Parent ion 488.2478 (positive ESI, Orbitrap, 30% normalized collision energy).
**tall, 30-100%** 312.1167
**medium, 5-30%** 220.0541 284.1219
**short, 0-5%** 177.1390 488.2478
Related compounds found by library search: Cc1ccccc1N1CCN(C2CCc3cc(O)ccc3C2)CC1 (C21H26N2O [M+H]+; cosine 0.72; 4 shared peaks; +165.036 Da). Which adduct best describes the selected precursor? [M+H]+. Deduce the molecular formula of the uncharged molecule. C28H33N5OS. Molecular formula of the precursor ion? C28H34N5OS+. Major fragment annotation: 312.1167 C17H18N3OS+; 284.1219 C16H18N3S+; 220.0541 C10H10N3OS+; 177.1390 C11H17N2+. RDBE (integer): 15. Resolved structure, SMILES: Cc1ccc(Sc2nccnc2N2CCCC(C(=O)N3CCN(c4cccc(C)c4)CC3)C2)cc1. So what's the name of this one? 2-{3-[4-(3-METHYLPHENYL)PIPERAZINE-1-CARBONYL]PIPERIDIN-1-YL}-3-[(4-METHYLPHENYL)SULFANYL]PYRAZINE.
